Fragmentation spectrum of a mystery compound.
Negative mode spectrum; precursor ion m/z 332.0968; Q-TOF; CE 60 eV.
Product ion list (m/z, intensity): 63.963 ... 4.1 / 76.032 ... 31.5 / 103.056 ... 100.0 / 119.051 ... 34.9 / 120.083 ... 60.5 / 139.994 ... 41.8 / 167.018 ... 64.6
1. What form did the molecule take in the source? [M-H]-
2. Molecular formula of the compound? C17H19NO4S
3. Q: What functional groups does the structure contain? carboxylic acid, aniline nitrogen, sulfonamide, benzene ring
4. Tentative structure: Cc1cccc(N(C)S(=O)(=O)c2ccc(CCC(=O)O)cc2)c1
